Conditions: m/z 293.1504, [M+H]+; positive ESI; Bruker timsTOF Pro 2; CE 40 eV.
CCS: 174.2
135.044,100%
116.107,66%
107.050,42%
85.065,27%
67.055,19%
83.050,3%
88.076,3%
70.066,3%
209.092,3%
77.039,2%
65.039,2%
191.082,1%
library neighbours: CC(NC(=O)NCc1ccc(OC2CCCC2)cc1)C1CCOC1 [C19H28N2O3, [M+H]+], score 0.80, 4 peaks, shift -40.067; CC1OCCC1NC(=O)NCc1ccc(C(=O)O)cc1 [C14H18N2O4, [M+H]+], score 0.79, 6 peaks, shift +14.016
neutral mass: 292.1423
formula: C15H20N2O4
diagnostic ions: 77.039 = phenyl
smiles: CN(C(=O)NCc1ccc(C(=O)O)cc1)C1CCOCC1
